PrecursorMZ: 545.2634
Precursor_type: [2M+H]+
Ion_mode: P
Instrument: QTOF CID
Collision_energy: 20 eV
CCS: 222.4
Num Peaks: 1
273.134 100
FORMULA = C14H16N4O2
PRECURSOR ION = C28H33N8O4+
FRAGMENTS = 273.134 C14H17N4O2+
